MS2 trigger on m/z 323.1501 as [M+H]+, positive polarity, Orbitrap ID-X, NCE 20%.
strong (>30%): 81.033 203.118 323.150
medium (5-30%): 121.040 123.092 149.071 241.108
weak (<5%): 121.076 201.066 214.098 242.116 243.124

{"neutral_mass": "322.1430", "formula": "C18H18N4O2", "smiles": "Cn1nc2c(c1C(=O)N(Cc1ccco1)c1ccccn1)CCC2"}
